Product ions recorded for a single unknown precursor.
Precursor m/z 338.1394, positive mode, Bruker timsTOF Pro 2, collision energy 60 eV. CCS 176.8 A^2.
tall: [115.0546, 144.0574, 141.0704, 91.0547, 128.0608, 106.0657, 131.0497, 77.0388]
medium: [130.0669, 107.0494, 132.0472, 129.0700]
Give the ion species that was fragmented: [M+H]+. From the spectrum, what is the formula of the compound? C20H19NO4. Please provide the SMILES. c12ccccc1OCCC21CC1C(=O)Nc1cccc(CC(=O)O)c1.
